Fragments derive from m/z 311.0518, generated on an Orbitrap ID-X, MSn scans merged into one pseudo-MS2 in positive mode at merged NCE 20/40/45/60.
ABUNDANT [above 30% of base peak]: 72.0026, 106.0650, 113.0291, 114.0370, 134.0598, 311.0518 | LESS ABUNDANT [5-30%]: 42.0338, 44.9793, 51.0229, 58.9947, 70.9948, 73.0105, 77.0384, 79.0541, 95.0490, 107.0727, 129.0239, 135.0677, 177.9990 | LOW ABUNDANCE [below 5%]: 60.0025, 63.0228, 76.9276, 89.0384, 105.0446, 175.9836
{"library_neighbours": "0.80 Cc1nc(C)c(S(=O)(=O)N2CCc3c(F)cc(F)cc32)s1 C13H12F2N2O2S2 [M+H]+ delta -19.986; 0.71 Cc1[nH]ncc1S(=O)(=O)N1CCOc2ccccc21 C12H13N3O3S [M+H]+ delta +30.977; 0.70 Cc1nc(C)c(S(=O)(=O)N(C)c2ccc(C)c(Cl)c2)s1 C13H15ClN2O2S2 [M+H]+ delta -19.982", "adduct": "[M+H]+", "candidate_formulas": "C13H14N2O3S2 (-0.2 ppm), C21H10OS (-2.3 ppm), C9H18F3O2PS2 (+2.4 ppm), C12H10N2O8 (+2.6 ppm), C13H9ClF2N4O (+4.0 ppm); 42 CHNOPSFCl formulas within 5 ppm", "formula": "C13H14N2O3S2", "diagnostic_ions": "77.0384 = phenyl", "groups": "aniline nitrogen; sulfonamide; benzene ring; thiazole", "smiles": "Cc1nc(C)c(S(=O)(=O)Nc2ccc3c(c2)COC3)s1"}
